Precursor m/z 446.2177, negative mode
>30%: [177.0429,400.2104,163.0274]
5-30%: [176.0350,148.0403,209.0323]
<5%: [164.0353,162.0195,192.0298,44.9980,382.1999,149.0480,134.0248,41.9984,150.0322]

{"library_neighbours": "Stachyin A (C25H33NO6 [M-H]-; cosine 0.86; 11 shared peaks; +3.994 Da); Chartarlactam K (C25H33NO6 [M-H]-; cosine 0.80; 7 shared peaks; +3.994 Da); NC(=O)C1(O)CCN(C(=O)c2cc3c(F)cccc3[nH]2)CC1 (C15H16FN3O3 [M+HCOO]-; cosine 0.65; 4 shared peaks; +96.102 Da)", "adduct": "[M+HCOO]-", "neutral_mass": "401.2202", "candidate_formulas": "C24H32FNOS (+1.6 ppm), C23H31NO5 (-1.8 ppm), C19H27F4N5 (-1.9 ppm); 32 CHNOPSFCl formulas within 5 ppm", "formula": "C23H31NO5", "neutral_losses": "CH2O2 (formic acid from the adduct) to 400.2104", "class": "Isoindoles and derivatives / Isoindolines", "smiles": "CC1CCC2C(C)(C)C(O)C(O)CC2(C)C12Cc1c(O)cc3c(c1O2)CNC3=O", "name": "Chartarlactam J", "main_genus": "Stachybotrys", "instrument": "Orbitrap ID-X", "collision_energy": "NCE 60%"}
